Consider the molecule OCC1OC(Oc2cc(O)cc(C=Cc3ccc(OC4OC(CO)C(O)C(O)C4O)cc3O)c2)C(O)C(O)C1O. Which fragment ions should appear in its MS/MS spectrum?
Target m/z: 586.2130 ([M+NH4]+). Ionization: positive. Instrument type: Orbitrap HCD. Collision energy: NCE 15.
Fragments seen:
# abundant [over 30%]
245.0809
# less abundant [5 to 30%]
145.0491 407.1349
# low abundance [up to 5%]
227.0701
